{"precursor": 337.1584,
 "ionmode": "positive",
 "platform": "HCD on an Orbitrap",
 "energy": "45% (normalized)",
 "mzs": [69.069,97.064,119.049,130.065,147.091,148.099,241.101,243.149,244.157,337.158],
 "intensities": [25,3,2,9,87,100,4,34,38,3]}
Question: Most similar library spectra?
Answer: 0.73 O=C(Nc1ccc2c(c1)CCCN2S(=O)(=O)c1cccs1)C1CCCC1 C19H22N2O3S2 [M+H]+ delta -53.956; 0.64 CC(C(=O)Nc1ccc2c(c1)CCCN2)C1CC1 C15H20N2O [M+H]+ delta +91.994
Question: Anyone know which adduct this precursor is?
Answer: [M+H]+
Question: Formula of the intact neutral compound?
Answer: C17H24N2O3S
Question: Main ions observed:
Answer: 244.157 C15H20N2O+; 148.099 C9H12N2+; 147.091 C9H11N2+
Question: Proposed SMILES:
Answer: CCS(=O)(=O)N1CCCc2ccc(NC(=O)C3CCCC3)cc21
